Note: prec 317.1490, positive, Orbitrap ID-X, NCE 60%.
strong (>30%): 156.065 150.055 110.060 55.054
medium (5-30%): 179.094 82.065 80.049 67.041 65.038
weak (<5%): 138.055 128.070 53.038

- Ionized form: [M+H]+
- Label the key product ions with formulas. 179.094 C10H13NO2+, 150.055 C8H8NO2+, 138.055 C7H8NO2+, 110.060 C6H8NO+, 82.065 C5H8N+, 80.049 C5H6N+, 67.041 C4H5N+, 65.038 C5H5+
- Neutral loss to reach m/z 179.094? C7H8NO2
- Write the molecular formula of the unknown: C17H20N2O4
- Compound: 6-methoxy-2-methyl-4-(2-propyl-1,3-oxazole-4-carbonyl)-3,4-dihydro-2H-1,4-benzoxazine
- Which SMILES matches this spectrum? CCCc1nc(C(=O)N2CC(C)Oc3ccc(OC)cc32)co1
